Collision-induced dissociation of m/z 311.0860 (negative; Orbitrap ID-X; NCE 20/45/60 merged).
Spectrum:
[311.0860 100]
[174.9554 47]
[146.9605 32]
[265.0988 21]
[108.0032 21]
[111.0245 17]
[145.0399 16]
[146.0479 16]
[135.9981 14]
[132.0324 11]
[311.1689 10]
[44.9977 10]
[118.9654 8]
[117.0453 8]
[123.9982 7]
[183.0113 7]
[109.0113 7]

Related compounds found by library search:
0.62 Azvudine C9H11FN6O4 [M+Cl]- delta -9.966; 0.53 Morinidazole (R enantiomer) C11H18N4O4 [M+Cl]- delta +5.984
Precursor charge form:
[M-H]-
Candidate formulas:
C17H16N2O2S (+0.1 ppm), C11H15F3N2O5 (-0.1 ppm), C9H18ClFN6OS (-0.8 ppm); 26 CHNOPSFCl formulas within 5 ppm
Top-ranked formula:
C17H16N2O2S
How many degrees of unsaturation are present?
11
Structure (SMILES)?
CCSc1ccc(C(=O)N2CC(=O)Nc3ccccc32)cc1
